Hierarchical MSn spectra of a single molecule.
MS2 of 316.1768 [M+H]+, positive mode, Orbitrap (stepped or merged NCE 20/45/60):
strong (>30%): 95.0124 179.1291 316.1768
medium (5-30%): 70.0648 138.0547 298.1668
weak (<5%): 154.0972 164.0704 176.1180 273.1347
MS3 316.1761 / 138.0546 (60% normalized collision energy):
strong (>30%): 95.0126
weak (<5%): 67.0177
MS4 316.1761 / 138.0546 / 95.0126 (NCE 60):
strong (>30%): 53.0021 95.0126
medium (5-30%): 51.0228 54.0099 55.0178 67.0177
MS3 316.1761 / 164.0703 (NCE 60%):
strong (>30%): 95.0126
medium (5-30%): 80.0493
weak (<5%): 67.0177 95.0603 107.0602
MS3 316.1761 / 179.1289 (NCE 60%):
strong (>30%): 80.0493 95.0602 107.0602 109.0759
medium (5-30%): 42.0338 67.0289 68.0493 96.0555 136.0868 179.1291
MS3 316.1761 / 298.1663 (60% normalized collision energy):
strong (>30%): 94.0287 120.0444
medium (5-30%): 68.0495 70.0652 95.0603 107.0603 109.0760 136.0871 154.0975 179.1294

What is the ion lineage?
C16H22N5O2+, minus C9H14N4 gives C7H8NO2+, minus C2H5N gives C5H3O2+
C16H22N5O2+, minus C7H12N4 gives C9H10NO2+
C16H22N5O2+, minus C7H7NO2 gives C9H15N4+
C16H22N5O2+, minus H2O gives C16H20N5O+
FORMULA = C16H21N5O2
SMILES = Cc1cc(N(C)C)nc(N2CCN(C(=O)c3ccco3)CC2)n1
